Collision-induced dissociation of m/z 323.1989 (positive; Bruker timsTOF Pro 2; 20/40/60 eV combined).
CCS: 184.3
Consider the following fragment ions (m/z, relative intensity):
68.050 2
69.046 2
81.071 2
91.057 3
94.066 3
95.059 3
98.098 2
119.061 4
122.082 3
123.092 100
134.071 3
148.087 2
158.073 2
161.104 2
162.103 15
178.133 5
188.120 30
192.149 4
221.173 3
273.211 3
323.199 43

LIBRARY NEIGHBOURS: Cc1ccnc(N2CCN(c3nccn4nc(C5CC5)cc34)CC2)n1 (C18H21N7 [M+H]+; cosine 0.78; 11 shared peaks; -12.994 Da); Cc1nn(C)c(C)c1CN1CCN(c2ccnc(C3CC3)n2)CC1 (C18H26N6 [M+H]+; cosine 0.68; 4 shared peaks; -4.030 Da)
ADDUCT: [M+H-H2O]+
NEUTRAL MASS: 340.2012
FORMULA: C18H24N6O
SMILES: O=C(Nc1cnn(Cc2ccccn2)c1)NC1CCN(C2CC2)CC1
